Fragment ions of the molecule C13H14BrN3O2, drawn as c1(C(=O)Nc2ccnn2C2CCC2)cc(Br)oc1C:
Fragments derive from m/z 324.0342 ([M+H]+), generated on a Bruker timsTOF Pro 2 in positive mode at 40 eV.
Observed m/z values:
DOMINANT, > 30 %: m/z 110.036 / 186.939
INTERMEDIATE, 5–30 %: m/z 122.035 / 132.965 / 160.959 / 162.067 / 190.062 / 251.977 / 269.988
MINOR, ≤ 5 %: m/z 82.041 / 116.934 / 158.945 / 172.961 / 202.062
CCS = 168.8
